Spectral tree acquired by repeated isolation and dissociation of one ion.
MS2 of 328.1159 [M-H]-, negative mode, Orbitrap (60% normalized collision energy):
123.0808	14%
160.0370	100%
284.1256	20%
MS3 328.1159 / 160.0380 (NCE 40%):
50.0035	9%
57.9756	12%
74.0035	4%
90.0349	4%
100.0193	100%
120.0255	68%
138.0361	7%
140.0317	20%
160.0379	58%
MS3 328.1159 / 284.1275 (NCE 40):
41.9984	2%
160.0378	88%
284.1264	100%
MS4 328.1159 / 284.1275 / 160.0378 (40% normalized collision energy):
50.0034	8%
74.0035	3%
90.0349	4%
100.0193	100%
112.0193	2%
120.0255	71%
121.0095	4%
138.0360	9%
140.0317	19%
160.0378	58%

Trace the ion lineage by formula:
C16H17F3NO3-, minus C9H12O3 gives C7H5F3N-
C16H17F3NO3-, minus CO2 gives C15H17F3NO-, minus C8H12O gives C7H5F3N-
Q: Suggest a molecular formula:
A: C16H18F3NO3
Q: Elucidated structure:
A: O=C(O)CC1(CC(=O)Nc2ccc(C(F)(F)F)cc2)CCCC1
